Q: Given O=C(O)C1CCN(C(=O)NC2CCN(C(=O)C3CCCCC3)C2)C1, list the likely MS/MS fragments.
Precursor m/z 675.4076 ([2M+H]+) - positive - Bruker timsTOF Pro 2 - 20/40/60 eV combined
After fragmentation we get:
113.0715:3  116.0715:10  223.1451:9  228.1350:15  338.2079:100
Ion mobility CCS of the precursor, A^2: 251.4
